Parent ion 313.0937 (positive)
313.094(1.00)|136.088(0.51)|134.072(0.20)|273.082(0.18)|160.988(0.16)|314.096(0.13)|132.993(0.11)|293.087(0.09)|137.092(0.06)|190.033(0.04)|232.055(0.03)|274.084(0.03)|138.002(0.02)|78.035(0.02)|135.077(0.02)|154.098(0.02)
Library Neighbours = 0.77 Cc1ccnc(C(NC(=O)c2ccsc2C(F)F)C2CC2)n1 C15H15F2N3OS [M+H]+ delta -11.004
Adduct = [M+H]+
Neutral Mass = 312.0856
Formula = C13H14F2N4OS
Smiles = Cc1nc2n(n1)CC(NC(=O)c1ccsc1C(F)F)CC2
Name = 2-(difluoromethyl)-N-{2-methyl-5H,6H,7H,8H-[1,2,4]triazolo[1,5-a]pyridin-6-yl}thiophene-3-carboxamide
Instrument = Bruker timsTOF Pro 2
Collision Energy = 20/40/60 eV combined
Ccs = 165.9
